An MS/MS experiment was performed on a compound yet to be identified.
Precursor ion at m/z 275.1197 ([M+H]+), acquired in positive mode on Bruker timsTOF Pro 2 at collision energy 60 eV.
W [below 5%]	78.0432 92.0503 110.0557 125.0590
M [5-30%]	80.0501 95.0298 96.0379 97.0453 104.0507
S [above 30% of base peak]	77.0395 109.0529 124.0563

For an [M+H]+ ion, the uncharged species has mass 275.1197 - 1.0073 = 274.1124 Da.
Got 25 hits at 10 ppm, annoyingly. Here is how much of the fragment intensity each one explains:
C12H16F2N2O3 -1.7 ppm, 100%
C15H15FN2O2 +2.4 ppm, 99%
C12H19FN2O2S -9.9 ppm, 100%
Fragments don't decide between C15H15FN2O2 and C12H16F2N2O3 here. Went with C15H15FN2O2 (+2.4 ppm, RDBE 9).
The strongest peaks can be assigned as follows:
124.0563 C7H7FN+, loss of C8H9NO2
97.0453 C6H6F+, loss of C9H10N2O2
96.0379 C6H5F+, loss of C9H11N2O2
95.0298 C6H4F+, loss of C9H12N2O2
Observed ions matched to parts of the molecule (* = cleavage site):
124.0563 *CNc1ccccc1F
97.0453 *c1ccccc1F
96.0379 *c1ccccc1F
95.0298 *c1ccccc1F
Result: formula C15H15FN2O2, SMILES COc1ccccc1NC(=O)CNc1ccccc1F
